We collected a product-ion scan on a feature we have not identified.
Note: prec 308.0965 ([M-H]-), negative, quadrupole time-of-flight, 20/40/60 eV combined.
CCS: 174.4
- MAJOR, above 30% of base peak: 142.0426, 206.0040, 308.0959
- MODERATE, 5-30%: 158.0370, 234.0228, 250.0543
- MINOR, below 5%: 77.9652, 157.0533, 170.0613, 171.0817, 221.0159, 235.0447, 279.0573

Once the [M-H]- adduct is accounted for, M = 308.0965 + 1.0073 = 309.1038 Da.
Got 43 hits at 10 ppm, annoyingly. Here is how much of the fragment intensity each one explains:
C15H19NO4S +1.0 ppm, 100%
C15H17ClFN3O -2.1 ppm, 97%
C9H20N5O3PS +4.3 ppm, 100%
C8H16FN7O3S +6.0 ppm, 100%
Tie-break: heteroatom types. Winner C15H19NO4S (+1.0 ppm, RDBE 7); runner-up C9H20N5O3PS needs more element kinds.
Consistent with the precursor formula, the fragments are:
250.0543 C12H12NO3S-, loss of C3H6O
234.0228 C11H8NO3S-, loss of C4H10O
206.0040 C10H6O3S-, loss of C5H12NO
142.0426 C10H6O-, loss of C5H12NO3S
Assign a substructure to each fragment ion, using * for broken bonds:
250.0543 *NS(=O)(=O)c1ccc(OCC)c2ccccc12
206.0040 *Oc1ccc(S(*)(=O)=O)c2ccccc12
142.0426 *Oc1ccc(*)c2ccccc12
Structure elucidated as c1(OCC)ccc(S(=O)(=O)NCC(C)O)c2ccccc12; its formula is C15H19NO4S.
